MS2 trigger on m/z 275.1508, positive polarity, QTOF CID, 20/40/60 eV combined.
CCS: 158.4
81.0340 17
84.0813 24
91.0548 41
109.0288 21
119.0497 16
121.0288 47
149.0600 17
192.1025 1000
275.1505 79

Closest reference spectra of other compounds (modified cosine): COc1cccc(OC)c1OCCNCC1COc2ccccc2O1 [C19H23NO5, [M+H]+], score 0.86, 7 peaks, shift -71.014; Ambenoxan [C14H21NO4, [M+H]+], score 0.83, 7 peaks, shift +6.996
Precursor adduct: [M+H]+
Give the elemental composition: C14H18N4O2
Resolved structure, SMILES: CN(Cc1ncnn1C)CC1COc2ccccc2O1
